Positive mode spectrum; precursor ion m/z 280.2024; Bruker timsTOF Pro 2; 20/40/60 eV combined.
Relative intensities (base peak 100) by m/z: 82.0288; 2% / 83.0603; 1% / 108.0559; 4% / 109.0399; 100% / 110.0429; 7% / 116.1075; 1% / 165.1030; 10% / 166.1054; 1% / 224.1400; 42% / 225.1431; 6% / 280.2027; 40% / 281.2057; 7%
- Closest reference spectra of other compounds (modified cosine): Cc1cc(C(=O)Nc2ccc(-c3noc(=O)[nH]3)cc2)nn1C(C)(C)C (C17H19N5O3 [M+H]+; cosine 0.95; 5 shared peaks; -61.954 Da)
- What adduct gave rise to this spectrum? [M+H]+
- What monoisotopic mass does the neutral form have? 279.1947
- What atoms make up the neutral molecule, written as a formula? C15H25N3O2
- Identify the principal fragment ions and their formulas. 224.1400 C11H18N3O2+, 165.1030 C9H13N2O+, 109.0399 C5H5N2O+, 108.0559 C5H6N3+
- Neutral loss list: C4H8 (butene) to 224.1400
- What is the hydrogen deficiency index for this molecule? 5
- Suggested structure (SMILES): c1(C)c(C(=O)NC2COCC2(C)C)cnn1C(C)(C)C
- Give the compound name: 1-tert-butyl-N-(4,4-dimethyloxolan-3-yl)-5-methyl-1H-pyrazole-4-carboxamide
